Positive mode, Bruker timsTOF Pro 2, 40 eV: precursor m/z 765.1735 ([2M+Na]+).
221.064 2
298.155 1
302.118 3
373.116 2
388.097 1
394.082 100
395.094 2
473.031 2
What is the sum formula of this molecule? C18H17N3O4S
